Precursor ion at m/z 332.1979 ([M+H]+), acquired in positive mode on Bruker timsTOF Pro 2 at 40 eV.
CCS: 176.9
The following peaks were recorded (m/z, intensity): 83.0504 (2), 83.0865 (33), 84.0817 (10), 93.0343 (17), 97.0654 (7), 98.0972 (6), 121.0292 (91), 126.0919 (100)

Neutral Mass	331.1896
Precursor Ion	C18H26N3O3+
Fragments	126.0919 C7H12NO+, 121.0292 C7H5O2+, 93.0343 C6H5O+, 84.0817 C5H10N+, 83.0865 C6H11+
Diagnostic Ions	84.0817 = tetrahydropyridinium (piperidine type)
Formula	C18H25N3O3
Rdbe	8
Groups	amide, phenol, urea, benzene ring, piperidine, piperazine
Smiles	CC1CCN(C(=O)N2CCN(C(=O)c3cccc(O)c3)CC2)CC1
